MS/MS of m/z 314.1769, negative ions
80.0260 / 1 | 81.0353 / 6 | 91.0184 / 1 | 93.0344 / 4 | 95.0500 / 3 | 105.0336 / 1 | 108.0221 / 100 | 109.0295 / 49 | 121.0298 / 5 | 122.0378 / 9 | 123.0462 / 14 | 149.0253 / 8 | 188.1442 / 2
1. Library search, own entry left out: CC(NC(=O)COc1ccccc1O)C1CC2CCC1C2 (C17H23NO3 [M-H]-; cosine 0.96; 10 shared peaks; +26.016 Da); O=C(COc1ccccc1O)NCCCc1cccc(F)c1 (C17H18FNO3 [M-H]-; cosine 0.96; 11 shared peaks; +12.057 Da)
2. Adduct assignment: [M-H]-
3. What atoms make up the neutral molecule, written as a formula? C19H25NO3
4. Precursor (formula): C19H24NO3-
5. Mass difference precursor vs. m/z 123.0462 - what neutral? C12H17NO
6. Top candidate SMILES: O=C(COc1ccccc1O)NCC12CC3CC(CC(C3)C1)C2
7. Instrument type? Bruker timsTOF Pro 2
8. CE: 60 eV
9. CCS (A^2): 178.0
